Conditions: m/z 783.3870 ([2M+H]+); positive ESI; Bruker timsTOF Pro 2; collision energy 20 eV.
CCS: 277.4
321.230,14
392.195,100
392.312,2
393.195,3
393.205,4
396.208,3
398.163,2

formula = C23H25N3O3
fragments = 392.195 C23H26N3O3+
